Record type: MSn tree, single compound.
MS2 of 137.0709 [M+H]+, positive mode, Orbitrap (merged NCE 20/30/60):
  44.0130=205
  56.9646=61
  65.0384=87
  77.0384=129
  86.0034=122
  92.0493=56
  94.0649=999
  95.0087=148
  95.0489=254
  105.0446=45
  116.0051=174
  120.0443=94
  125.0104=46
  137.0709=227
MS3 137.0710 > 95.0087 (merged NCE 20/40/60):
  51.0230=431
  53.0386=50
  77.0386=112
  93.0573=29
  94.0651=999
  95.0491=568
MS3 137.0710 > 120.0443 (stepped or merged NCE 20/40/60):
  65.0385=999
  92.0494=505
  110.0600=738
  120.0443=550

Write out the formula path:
C7H9N2O+ -(H3N)-> C7H6NO+
Chemical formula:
C7H8N2O
Structure, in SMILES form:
NC(=O)c1cccc(N)c1
Any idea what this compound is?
3-aminobenzamide
